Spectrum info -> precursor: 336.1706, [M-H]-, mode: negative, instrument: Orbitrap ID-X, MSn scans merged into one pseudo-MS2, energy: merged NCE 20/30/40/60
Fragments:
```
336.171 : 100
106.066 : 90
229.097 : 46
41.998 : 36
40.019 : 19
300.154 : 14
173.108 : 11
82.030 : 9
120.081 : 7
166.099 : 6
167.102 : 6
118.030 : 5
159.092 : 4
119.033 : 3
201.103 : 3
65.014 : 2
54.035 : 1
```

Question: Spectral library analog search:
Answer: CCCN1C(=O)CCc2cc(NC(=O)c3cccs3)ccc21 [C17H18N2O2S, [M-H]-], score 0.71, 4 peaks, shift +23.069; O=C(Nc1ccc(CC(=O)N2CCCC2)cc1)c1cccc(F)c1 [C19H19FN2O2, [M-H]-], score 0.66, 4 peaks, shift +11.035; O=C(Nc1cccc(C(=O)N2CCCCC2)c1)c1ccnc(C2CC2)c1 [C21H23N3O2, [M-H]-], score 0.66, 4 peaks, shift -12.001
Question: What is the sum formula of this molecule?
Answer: C20H23N3O2
Question: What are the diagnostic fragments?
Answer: 41.998 = cyanate
Question: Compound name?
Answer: 3-[1-(3,4-DIMETHYLPHENYL)-2-OXOPYRROLIDIN-3-YL]-1-(2-METHYLPHENYL)UREA
Question: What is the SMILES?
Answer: Cc1ccc(N2CCC(NC(=O)Nc3ccccc3C)C2=O)cc1C
